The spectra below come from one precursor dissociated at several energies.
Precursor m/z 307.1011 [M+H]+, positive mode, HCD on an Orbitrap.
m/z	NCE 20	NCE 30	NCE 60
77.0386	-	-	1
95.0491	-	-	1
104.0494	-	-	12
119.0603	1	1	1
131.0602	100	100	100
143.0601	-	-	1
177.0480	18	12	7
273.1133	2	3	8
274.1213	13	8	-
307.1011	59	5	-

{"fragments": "177.0480 C9H9N2S+; 131.0602 C8H7N2+", "formula": "C17H14N4S", "smiles": "Cc1nc(SCc2nc3ccccc3[nH]2)c2ccccc2n1"}
